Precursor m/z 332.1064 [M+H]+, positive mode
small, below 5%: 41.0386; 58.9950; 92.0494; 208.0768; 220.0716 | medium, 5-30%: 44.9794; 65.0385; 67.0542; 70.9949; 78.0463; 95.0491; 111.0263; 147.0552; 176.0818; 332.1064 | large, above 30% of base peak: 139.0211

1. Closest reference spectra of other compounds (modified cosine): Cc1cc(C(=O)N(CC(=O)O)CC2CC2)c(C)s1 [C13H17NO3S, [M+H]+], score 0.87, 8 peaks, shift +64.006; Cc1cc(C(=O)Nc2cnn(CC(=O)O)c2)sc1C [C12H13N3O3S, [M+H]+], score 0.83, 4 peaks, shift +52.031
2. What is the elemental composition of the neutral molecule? C16H17N3O3S
3. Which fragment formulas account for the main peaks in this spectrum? 139.0211 C7H7OS+, 111.0263 C6H7S+, 95.0491 C6H7O+, 67.0542 C5H7+, 65.0385 C5H5+
4. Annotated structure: c1(C2C3CC2N(C(=O)c2sc(C)cc2C)C3)ocnc1C(N)=O
5. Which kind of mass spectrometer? Orbitrap ID-X, MSn scans merged into one pseudo-MS2
6. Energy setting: merged NCE 15/20/40/60
